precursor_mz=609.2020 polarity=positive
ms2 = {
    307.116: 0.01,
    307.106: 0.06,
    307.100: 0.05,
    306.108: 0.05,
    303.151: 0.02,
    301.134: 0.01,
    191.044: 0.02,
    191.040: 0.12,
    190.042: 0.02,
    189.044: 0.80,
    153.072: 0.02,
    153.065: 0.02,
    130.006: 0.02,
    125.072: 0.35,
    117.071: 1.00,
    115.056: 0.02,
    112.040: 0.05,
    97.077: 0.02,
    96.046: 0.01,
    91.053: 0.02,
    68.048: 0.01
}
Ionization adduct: [2M+H]+. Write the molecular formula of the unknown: C16H17ClN2O2. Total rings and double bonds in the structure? 9. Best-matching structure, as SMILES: c12ccccc1CCC2N(C)C(=O)Cc1c(C)noc1Cl. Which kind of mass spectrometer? Bruker timsTOF Pro 2. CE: stepped 20/40/60 eV.
